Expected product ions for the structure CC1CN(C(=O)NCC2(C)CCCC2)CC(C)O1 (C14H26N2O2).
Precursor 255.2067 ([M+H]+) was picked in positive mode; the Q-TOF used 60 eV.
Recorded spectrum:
mz         int        Annotation
116.107    7          C6H14NO+
98.097     100        C6H12N+
97.101     3          C7H13+
83.074     5          C5H9N+
82.066     17         C5H8N+
81.070     8          C6H9+
79.055     17         C6H7+
77.039     4          C6H5+
70.065     4          C4H8N+
68.050     9          C4H6N+
CCS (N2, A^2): 164.3
